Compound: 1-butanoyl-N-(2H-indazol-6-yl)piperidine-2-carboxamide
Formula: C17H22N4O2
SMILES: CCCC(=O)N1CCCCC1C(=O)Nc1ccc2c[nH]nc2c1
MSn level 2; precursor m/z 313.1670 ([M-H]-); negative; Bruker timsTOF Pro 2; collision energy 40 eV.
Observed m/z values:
big peaks: 132.056 [C7H6N3-]; 243.125 [C13H15N4O-]
mid-size peaks: 104.050 [C7H6N-]; 215.118 [C13H15N2O-]
small peaks: 91.029; 241.105
